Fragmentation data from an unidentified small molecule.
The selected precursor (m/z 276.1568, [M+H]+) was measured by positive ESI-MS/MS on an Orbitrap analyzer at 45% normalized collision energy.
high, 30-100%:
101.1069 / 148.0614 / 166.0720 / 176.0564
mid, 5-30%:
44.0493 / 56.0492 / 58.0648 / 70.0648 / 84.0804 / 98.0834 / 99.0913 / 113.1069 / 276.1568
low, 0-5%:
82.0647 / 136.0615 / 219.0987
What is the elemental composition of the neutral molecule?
C12H17N7O
SMILES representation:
CC1CNCCN1C(=O)Cn1cnc2c(N)ncnc21
